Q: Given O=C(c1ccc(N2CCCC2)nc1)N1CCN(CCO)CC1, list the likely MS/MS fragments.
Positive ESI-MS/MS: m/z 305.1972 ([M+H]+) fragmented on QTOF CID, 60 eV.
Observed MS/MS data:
intermediate (5 to 30%): 70.0662 [C4H8N+], 119.0613 [C7H7N2+], 106.0298 [C6H4NO+], 108.0808, 162.1156, 133.0763 [C8H9N2+], 133.0403 [C7H5N2O+], 204.1504 [C12H18N3+], 107.0601 [C6H7N2+] | dominant (over 30%): 175.0871 [C10H11N2O+], 120.0816, 148.0999 [C9H12N2+], 78.0343 [C5H4N+], 147.0916 [C9H11N2+], 177.1031 [C10H13N2O+], 135.0557 [C7H7N2O+]
